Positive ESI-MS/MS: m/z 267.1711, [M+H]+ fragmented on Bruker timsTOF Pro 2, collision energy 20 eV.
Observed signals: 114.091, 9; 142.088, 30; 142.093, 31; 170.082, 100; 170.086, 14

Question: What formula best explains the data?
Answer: C14H22N2O3
Question: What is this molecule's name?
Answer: 3-hydroxy-1-[2-(5-methyl-1,2,3,6-tetrahydropyridin-1-yl)-2-oxoethyl]azepan-2-one
Question: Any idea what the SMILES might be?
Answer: CC1=CCCN(C(=O)CN2CCCCC(O)C2=O)C1
